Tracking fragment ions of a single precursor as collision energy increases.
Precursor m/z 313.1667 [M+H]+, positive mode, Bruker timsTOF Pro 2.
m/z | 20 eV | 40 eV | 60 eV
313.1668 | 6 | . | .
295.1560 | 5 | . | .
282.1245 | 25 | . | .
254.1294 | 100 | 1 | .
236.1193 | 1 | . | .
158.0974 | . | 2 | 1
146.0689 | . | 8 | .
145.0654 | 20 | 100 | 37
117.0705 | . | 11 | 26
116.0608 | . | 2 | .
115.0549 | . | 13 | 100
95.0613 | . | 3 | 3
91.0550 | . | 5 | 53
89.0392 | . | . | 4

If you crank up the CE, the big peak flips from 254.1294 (C15H16N3O+) to 115.0549 (C9H7+).
{"fragments": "282.1245 C16H16N3O2+; 254.1294 C15H16N3O+; 145.0654 C10H9O+; 117.0705 C9H9+; 115.0549 C9H7+; 91.0550 C7H7+", "formula": "C17H20N4O2", "smiles": "CNC(=O)C(Cc1c[nH]cn1)NC(=O)c1cccc(C2CC2)c1"}
